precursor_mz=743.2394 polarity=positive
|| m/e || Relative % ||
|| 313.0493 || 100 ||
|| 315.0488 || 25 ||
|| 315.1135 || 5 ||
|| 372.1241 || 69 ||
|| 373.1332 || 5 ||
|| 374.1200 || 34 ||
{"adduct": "[2M+H]+", "neutral_mass": "371.1149", "formula": "C18H18ClN5O2", "instrument": "Bruker timsTOF Pro 2", "collision_energy": "stepped 20/40/60 eV", "ccs": "212.1"}
